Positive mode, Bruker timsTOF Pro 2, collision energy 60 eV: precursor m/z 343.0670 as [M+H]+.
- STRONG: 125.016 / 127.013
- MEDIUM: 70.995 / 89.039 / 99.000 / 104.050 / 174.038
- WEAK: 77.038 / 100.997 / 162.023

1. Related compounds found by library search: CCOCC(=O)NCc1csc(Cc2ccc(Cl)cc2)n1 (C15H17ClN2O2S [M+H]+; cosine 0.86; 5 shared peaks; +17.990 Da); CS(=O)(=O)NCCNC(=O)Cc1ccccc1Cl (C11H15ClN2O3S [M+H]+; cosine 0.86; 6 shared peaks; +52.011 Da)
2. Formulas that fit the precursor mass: C18H15ClN2OS (+1.1 ppm), C16H6N8O2 (-4.8 ppm), C11H18O10S (-6.9 ppm); 119 CHNOPSFCl formulas within 10 ppm
3. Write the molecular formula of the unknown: C18H15ClN2OS
4. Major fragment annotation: 125.016 C7H6Cl+, 104.050 C7H6N+, 89.039 C7H5+
5. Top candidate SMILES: c1(Cl)ccc(CNC(=O)Cc2csc(-c3ccccc3)n2)cc1
